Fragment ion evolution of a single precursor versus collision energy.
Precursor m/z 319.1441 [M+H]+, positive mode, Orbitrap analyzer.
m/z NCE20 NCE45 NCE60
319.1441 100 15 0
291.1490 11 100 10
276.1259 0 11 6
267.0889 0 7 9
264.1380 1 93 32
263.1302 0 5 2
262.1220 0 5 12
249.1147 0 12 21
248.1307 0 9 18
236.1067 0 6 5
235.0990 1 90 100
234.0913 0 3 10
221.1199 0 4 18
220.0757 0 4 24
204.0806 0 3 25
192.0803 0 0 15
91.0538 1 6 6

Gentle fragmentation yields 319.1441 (C20H19N2O2+) as the main ion, while stronger fragmentation makes 235.0990 (C16H13NO+) the main ion.
{"formula": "C20H18N2O2", "smiles": "COc1cccc(-c2cc(C(=O)NC3CC3)c3ccccc3n2)c1"}
